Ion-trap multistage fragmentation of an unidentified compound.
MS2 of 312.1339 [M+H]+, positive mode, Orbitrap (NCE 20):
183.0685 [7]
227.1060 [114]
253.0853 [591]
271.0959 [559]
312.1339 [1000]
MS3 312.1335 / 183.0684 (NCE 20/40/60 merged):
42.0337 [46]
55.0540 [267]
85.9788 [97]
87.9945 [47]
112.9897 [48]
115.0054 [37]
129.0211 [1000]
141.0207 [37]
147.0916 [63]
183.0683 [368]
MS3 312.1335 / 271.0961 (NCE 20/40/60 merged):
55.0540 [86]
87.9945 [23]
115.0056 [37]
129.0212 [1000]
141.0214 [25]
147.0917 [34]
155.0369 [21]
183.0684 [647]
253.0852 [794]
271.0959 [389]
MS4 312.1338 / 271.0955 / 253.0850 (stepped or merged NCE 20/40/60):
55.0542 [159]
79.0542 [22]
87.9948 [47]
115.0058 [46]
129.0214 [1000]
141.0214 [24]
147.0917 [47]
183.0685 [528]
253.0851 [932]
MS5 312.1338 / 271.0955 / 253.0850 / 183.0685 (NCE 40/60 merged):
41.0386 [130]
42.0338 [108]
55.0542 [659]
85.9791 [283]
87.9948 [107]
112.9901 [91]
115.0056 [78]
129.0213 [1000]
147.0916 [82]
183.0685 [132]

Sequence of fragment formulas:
C12H19ClN7O+, minus C3H5 gives C9H14ClN7O+, minus H2O gives C9H12ClN7+
1. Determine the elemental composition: C12H18ClN7O
2. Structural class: Organoheterocyclic compounds > Diazines > Pyrazines
3. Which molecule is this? n,n-hexamethyleneamiloride
4. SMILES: NC(N)=NC(=O)c1nc(Cl)c(N2CCCCCC2)nc1N
